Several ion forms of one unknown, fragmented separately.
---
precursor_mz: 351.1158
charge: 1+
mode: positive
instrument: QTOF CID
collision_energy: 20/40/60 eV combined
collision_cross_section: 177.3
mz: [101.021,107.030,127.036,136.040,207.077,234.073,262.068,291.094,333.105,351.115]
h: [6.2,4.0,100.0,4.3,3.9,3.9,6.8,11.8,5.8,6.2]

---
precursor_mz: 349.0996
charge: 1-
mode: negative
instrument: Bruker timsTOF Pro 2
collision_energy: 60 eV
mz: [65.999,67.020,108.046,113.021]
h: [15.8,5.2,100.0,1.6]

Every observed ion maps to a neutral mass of 350.1085 from 351.1158 as [M+H]+; 350.1069 from 349.0996 as [M-H]-.
{"formula": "C17H16F2N2O4", "fragments": "from the [M-H]- precursor, 108.046 C6H6NO-, 65.999 C3NO-", "smiles": "O=C(O)CCN(Cc1cccc(F)c1F)C(=O)c1cc(C2CC2)on1"}
